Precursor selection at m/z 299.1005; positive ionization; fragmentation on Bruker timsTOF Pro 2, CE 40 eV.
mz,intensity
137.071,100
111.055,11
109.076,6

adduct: [M+H]+
precursor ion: C14H14F3N2O2+
formula: C14H13F3N2O2
smiles: Cc1cnn(CCOc2ccccc2C(F)(F)F)c(=O)c1
